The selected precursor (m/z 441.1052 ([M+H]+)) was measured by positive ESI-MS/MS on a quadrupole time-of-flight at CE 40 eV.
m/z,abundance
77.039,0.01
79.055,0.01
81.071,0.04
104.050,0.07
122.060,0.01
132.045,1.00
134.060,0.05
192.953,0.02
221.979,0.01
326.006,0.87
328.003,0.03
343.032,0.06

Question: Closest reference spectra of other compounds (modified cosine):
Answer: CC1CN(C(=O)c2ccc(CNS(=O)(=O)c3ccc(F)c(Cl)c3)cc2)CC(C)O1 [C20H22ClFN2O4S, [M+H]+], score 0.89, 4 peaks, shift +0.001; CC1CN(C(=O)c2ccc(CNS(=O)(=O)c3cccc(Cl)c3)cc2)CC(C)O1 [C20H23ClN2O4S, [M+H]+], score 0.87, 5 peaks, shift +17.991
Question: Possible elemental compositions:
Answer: C20H22ClFN2O4S (+1.5 ppm), C13H21F4N2O8P (+1.7 ppm), C15H28Cl2F2N2O2S2 (+9.5 ppm); 319 CHNOPSFCl formulas within 10 ppm
Question: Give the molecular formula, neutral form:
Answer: C20H22ClFN2O4S
Question: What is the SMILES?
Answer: O=C(NCC1CCCCO1)c1ccc(CNS(=O)(=O)c2ccc(F)c(Cl)c2)cc1
Question: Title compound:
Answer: 4-[(3-chloro-4-fluorobenzenesulfonamido)methyl]-N-[(oxan-2-yl)methyl]benzamide
